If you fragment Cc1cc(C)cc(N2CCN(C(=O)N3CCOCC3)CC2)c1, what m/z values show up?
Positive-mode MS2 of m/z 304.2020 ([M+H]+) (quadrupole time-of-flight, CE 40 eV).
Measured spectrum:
70.029	69
114.055	100
132.082	8
146.097	10
147.104	5
148.112	11
157.098	6
188.131	8
189.137	7
217.134	45
